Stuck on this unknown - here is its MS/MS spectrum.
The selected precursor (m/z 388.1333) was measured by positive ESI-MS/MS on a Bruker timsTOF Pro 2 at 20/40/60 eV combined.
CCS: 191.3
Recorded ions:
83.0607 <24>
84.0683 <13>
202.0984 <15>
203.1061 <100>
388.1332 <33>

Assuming [M+H]+, what neutral mass results? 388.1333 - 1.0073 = 387.1260 Da.
Q: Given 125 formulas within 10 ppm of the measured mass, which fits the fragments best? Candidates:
C12H21N9O2S2 +0.2 ppm, 100%
C12H18F5N7S -1.1 ppm, 100%
C20H17N7S -1.5 ppm, 100%
C19H21N3O4S +1.9 ppm, 100%
C22H18ClN5 +2.5 ppm, 100%
Coverage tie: C19H21N3O4S and C20H17N7S. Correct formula C19H21N3O4S, mass error +1.9 ppm, RDBE 11.
Annotated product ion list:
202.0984 C11H12N3O+, loss of C8H10O3S
84.0683 C4H8N2+, loss of C15H14NO4S
83.0607 C4H7N2+, loss of C15H15NO4S
Fragment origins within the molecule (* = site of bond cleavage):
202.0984 *Nc1c(C)n(C)n(-c2ccccc2)c1=O
We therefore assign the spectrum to O(C)c1ccc(S(=O)(=O)Nc2c(C)n(C)n(-c3ccccc3)c2=O)cc1C, a compound of formula C19H21N3O4S.
